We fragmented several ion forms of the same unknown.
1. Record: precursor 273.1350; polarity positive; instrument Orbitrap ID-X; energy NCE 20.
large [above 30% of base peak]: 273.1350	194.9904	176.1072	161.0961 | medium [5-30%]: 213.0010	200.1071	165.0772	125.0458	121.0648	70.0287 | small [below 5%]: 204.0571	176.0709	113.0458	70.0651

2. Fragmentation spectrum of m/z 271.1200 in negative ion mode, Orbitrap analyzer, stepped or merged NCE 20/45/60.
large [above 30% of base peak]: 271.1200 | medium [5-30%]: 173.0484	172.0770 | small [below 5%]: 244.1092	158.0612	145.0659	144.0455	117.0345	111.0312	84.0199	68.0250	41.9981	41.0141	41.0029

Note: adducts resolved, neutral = 272.1277 from 273.1350 as [M+H]+; 272.1273 from 271.1200 as [M-H]-.
Question: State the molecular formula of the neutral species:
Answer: C14H16N4O2
Question: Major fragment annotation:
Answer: from the [M+H]+ precursor, 176.1072 C11H14NO+, 165.0772 C7H9N4O+, 161.0961 C11H13O+, 125.0458 C4H5N4O+, 70.0287 C3H4NO+
Question: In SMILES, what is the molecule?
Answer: COc1ccc(C2CCN(C(=O)c3cn[nH]n3)C2)cc1
Question: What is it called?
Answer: 4-[3-(4-methoxyphenyl)pyrrolidine-1-carbonyl]-1H-1,2,3-triazole
